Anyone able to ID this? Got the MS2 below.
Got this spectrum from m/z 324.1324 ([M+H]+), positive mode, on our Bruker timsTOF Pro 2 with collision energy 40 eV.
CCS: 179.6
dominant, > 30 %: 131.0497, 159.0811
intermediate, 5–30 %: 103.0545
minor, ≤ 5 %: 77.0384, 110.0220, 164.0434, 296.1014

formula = C16H16F3N3O
smiles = O=C(Nc1cnn(CC(F)(F)F)c1)c1ccc(C2CCC2)cc1
name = 4-cyclobutyl-N-[1-(2,2,2-trifluoroethyl)-1H-pyrazol-4-yl]benzamide
